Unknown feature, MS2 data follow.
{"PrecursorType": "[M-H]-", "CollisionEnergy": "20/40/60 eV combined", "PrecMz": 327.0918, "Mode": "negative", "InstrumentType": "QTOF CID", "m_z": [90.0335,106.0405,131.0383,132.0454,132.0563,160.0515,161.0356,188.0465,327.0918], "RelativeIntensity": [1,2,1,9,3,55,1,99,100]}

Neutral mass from [M-H]-: 327.0918 + 1.0073 = 328.0991 Da.
formula_candidates=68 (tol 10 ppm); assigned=C16H16N4O2S; error=-1.0 ppm; rdbe=11
With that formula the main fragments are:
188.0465 C9H6N3O2-, loss of C7H9NS
160.0515 C8H6N3O-, loss of C8H9NOS
Substructure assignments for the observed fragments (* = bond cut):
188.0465 *C(=O)Cc1c(C)[nH]c2ccnn2c1=O
160.0515 *Cc1c(C)[nH]c2ccnn2c1=O
We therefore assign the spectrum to C1CN(C(=O)Cc2c(C)[nH]c3ccnn3c2=O)Cc2ccsc21, a compound of formula C16H16N4O2S.
